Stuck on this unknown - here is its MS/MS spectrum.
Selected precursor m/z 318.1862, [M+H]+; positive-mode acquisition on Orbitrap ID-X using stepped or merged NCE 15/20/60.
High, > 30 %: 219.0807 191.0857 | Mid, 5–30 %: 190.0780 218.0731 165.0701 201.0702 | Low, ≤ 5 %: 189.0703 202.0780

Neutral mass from [M+H]+: 318.1862 - 1.0073 = 317.1789 Da.
Exam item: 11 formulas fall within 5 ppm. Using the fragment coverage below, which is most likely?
C22H23NO +3.0 ppm, 100%
C14H24F5NO +3.5 ppm, 96%
C12H21F2N7O +4.3 ppm, 85%
Result: C22H23NO explains the most MS/MS signal at +3.0 ppm, RDBE 12.
Subformula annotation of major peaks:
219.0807 C16H11O+, loss of C6H13N
218.0731 C16H10O+, loss of C6H14N
201.0702 C16H9+, loss of C6H15NO
191.0857 C15H11+, loss of C7H13NO
190.0780 C15H10+, loss of C7H14NO
189.0703 C15H9+, loss of C7H15NO
165.0701 C13H9+, loss of C9H15NO
Chemical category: Benzenoids > Indanes > Indanones
Identity: (E/Z)-BCI, C22H23NO, structure C1(=Cc2ccccc2)C(=O)c2ccccc2C1NC1CCCCC1.
